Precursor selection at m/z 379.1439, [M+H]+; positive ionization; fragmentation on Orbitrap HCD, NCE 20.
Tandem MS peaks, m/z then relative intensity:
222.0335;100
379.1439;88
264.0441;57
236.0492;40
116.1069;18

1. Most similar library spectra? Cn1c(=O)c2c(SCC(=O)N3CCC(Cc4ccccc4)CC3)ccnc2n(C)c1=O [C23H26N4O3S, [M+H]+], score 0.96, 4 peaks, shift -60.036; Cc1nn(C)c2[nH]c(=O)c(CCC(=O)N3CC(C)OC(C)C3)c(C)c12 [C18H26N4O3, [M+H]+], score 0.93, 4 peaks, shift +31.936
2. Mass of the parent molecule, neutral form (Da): 378.1362
3. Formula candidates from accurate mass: C17H28ClFN2S2 (-0.1 ppm), C16H30Cl2F2OS (+1.0 ppm), C17H22N4O4S (+1.2 ppm), C14H29ClF2N2OS2 (-3.1 ppm); 65 CHNOPSFCl formulas within 5 ppm
4. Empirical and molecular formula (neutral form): C17H22N4O4S
5. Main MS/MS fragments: 264.0441 C11H10N3O3S+, 236.0492 C10H10N3O2S+, 116.1069 C6H14NO+
6. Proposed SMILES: CC1CN(C(=O)CSc2ccnc3c2c(=O)n(C)c(=O)n3C)CC(C)O1
